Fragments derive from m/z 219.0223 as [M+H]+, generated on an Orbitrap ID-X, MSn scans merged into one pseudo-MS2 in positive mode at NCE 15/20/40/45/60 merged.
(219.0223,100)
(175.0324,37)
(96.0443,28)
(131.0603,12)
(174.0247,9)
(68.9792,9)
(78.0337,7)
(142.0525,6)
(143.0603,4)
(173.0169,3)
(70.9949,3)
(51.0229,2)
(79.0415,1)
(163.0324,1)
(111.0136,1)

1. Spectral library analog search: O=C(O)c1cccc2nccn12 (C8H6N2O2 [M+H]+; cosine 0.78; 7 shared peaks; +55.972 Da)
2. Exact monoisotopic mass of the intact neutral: 218.0150
3. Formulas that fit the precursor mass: C10H6N2O2S (+0.1 ppm), C10H3F5 (-2.1 ppm), C8H8FO4P (+2.8 ppm); 10 CHNOPSFCl formulas within 5 ppm
4. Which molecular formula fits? C10H6N2O2S
5. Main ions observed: 175.0324 C9H7N2S+; 174.0247 C9H6N2S+; 173.0169 C9H5N2S+
6. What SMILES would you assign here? O=C(O)c1cc2c(nc3ccccn32)s1
